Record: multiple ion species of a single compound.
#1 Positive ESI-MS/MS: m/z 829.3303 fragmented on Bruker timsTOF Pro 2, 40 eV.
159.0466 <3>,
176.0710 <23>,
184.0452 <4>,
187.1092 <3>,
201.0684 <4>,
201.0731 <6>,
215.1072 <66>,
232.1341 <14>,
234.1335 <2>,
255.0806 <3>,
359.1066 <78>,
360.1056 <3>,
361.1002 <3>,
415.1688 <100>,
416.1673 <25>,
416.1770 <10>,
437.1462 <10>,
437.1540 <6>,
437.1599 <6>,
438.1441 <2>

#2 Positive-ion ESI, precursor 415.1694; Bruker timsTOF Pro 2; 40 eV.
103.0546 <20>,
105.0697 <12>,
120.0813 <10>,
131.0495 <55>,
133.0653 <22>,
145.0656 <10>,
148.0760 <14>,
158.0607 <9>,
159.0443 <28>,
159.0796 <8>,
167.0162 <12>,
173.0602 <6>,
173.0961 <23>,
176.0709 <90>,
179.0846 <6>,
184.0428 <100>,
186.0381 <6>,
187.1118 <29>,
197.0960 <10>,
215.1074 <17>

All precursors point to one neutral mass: 414.1615 from 829.3303 as [2M+H]+, 414.1621 from 415.1694 as [M+H]+.
{"formula": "C22H26N2O4S", "fragments": "from the [M+H]+ precursor, 187.1118 C13H15O+; 184.0428 C8H10NO2S+; 176.0709 C10H10NO2+; 159.0443 C10H7O2+; 131.0495 C9H7O+", "smiles": "CC(NC(=O)C1CC12CC(C)(C)Oc1ccccc12)c1cccc(S(N)(=O)=O)c1"}
